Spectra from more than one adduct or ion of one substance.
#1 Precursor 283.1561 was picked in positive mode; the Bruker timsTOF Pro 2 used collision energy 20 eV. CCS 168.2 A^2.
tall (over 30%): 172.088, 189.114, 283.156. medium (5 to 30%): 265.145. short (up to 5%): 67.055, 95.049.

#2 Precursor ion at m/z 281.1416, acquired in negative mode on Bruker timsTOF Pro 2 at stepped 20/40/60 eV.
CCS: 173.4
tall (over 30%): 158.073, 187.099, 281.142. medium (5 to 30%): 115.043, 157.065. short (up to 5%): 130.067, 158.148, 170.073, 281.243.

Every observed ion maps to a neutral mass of 282.1488 from 283.1561 as [M+H]+, 282.1489 from 281.1416 as [M-H]-.
Elemental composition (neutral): C16H18N4O
Annotate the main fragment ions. from the [M-H]- precursor, 187.099 C10H11N4-, 170.073 C10H8N3-, 158.073 C9H8N3-
Structure, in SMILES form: O=C(NCCc1nc(-c2ccccc2)n[nH]1)C1CC=CC1
Compound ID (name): N-[2-(3-phenyl-1H-1,2,4-triazol-5-yl)ethyl]cyclopent-3-ene-1-carboxamide
